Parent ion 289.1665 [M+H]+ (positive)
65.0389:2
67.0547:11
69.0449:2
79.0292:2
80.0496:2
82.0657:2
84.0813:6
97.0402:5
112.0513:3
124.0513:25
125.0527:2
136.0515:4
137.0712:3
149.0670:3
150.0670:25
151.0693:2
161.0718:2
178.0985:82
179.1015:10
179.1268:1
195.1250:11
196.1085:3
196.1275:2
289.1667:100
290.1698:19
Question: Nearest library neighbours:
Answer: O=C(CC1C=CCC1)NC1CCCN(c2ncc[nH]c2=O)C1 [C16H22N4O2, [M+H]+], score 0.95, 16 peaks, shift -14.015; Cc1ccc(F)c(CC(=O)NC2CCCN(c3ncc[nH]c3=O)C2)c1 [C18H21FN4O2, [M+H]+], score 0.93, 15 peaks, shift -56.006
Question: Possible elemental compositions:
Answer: C8H20N10S (-0.3 ppm), C15H20N4O2 (+2.1 ppm), C13H25N2O3P (-3.7 ppm); 15 CHNOPSFCl formulas within 10 ppm
Question: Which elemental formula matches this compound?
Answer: C15H20N4O2
Question: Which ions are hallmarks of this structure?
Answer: 84.0813 = tetrahydropyridinium (piperidine type)
Question: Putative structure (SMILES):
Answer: O=C(NC1CCCN(c2ncc[nH]c2=O)C1)C1CC=CC1
Question: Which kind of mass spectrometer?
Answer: Bruker timsTOF Pro 2
Question: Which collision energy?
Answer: stepped 20/40/60 eV
Question: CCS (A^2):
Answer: 167.5
